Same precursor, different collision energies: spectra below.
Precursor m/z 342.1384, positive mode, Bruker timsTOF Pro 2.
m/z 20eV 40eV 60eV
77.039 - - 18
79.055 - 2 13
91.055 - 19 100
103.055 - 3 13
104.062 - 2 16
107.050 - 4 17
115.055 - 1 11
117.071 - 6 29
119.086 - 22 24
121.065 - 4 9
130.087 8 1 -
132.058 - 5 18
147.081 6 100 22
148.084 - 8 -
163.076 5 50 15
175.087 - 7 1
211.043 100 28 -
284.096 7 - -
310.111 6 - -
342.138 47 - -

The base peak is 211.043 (C10H11O3S+) when the collision energy is low and 91.055 (C7H7+) when it is high.
adduct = [M+H]+
formula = C16H23NO5S
smiles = N1(S(=O)(=O)c2ccc3c(c2)CC(C)(C)O3)CCOC(COC)C1
